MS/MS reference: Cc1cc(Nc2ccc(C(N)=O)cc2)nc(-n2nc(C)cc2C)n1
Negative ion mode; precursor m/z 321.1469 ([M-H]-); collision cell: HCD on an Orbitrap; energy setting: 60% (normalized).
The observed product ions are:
41.9981, 41 = CNO-
65.0140, 8
92.0500, 15 = C6H6N-
95.0609, 33 = C5H7N2-
106.0405, 7 = C5H4N3-
117.0453, 8 = C7H5N2-
120.0561, 100
135.0559, 7 = C7H7N2O-
182.0717, 8 = C11H8N3-
225.0775, 7 = C12H9N4O-
250.1342, 9
275.1295, 13
277.1087, 16 = C16H13N4O-
278.1404, 29 = C16H16N5-
303.1356, 35 = C17H15N6-
321.1461, 29 = C17H17N6O-
